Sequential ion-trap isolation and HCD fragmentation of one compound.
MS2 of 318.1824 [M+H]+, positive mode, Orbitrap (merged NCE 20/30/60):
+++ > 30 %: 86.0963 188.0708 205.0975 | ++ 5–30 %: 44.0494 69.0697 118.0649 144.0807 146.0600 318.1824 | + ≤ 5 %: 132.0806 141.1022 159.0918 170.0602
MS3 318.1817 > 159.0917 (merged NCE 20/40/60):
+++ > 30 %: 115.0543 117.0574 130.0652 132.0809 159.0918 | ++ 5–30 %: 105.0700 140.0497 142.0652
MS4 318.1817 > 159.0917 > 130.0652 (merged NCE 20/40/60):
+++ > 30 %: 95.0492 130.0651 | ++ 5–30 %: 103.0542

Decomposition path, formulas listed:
C17H24N3O3+ -(C7H13NO3)-> C10H11N2+ -(CH3N)-> C9H8N+
1. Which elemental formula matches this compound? C17H23N3O3
2. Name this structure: isoleucyltryptophan
3. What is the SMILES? CCC(C)C(N)C(=O)NC(Cc1c[nH]c2ccccc12)C(=O)O
